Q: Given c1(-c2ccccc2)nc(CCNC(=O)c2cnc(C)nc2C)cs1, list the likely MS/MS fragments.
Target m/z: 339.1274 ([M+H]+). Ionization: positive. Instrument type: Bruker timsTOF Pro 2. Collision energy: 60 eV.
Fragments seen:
66.035 5
80.050 92
85.012 35
94.029 11
104.050 18
105.045 3 C6H5N2+
107.061 100 C6H7N2+
121.011 6
135.056 68 C7H7N2O+
175.046 4 C10H9NS+
176.053 16 C10H10NS+
188.054 17 C11H10NS+
